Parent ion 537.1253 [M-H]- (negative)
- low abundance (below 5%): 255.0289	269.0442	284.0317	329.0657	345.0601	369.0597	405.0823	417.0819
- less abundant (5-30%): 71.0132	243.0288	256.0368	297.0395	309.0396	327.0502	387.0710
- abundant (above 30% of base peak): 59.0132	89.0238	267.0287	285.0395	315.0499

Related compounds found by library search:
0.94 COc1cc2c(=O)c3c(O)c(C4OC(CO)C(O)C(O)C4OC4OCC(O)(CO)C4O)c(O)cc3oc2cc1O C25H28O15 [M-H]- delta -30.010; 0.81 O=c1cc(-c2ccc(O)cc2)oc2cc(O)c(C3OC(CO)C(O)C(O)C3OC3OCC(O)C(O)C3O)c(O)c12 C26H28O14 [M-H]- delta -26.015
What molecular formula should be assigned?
C24H26O14
Hallmark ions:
59.0132 = acetate or sugar cross-ring ion
Predicted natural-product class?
Shikimates and Phenylpropanoids / Xanthones / Plant xanthones
Structural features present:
phenol, alcohol, benzene ring
Elucidated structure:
C1(CO)OC(c2c(O)cc3oc4ccc(O)cc4c(=O)c3c2O)C(OC2OCC(O)(CO)C2O)C(O)C1O
Name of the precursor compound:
Sibiricaxanthone B
In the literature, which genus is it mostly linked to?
Polygala
Instrument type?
Orbitrap ID-X
CE:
45% (normalized)
